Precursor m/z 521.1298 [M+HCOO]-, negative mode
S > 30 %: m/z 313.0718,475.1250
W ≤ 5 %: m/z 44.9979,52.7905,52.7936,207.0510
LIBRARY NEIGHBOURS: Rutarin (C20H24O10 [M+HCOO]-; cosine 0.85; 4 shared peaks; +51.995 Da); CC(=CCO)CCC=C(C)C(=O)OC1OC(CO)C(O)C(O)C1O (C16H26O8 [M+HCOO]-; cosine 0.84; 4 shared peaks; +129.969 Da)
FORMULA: C23H24O11
NEUTRAL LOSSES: CH2O2 (formic acid from the adduct) to 475.1250
CLASS: Flavonoids
SMILES: c1(OC2OC(CO)C(O)C(O)C2O)cc2oc(-c3ccc(OC)cc3)cc(=O)c2c(O)c1OC
NAME: linaroside
INSTRUMENT: Orbitrap ID-X
COLLISION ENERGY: 15% (normalized)
